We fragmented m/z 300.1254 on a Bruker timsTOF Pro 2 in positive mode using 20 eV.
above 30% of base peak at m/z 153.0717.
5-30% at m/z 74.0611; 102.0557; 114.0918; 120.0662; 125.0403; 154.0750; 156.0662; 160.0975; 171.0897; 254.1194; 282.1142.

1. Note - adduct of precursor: [M+H]+
2. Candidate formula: C14H18FNO5
3. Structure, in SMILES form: CCC(Oc1ccccc1F)C(=O)NC(C(=O)O)C(C)O
4. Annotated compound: (2S,3R)-2-[2-(2-fluorophenoxy)butanamido]-3-hydroxybutanoic acid
